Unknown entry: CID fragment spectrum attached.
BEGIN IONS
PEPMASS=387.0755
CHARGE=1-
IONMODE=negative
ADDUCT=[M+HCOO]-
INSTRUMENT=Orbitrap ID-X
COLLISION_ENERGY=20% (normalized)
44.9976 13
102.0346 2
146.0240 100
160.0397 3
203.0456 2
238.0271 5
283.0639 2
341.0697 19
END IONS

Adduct [M+HCOO]- -> M = 387.0755 - 44.9982 = 342.0773 Da
Candidates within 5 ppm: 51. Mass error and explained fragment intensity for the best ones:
C18H15ClN2O3 +0.5 ppm, 100%
C9H8F6N8 -0.9 ppm, 100%
C17H15N2O4P +1.0 ppm, 100%
C16H11FN4O4 +2.5 ppm, 100%
Coverage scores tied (C18H15ClN2O3, C9H8F6N8); formula set to C18H15ClN2O3 (+0.5 ppm, RDBE 12).
Fragment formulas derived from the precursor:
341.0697 C18H14ClN2O3-, loss of formic acid from the adduct (CH2O2)
238.0271 C11H9ClNO3-, loss of C8H7NO2
146.0240 C8H4NO2-, loss of C11H12ClNO3
44.9976 CHO2-, loss of C18H15ClN2O3
Hence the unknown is N#Cc1ccc(C(=O)OCC(=O)NCCc2ccc(Cl)cc2)cc1, corresponding to C18H15ClN2O3.
